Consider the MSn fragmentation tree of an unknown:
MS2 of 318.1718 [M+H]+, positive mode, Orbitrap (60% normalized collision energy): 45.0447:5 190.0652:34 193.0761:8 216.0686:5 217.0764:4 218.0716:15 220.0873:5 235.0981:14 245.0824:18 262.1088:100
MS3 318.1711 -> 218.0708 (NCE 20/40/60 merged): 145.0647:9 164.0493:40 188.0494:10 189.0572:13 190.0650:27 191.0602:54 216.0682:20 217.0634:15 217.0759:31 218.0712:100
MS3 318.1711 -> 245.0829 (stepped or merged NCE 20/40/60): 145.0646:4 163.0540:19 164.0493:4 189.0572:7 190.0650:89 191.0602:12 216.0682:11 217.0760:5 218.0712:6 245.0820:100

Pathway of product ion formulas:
C19H20N5+ -(C4H11N)-> C15H9N4+
{"formula": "C19H19N5", "class": "Benzenoids > Naphthalenes", "smiles": "CC(C)(C)n1nc(-c2cccc3ccccc23)c2c(N)ncnc21"}
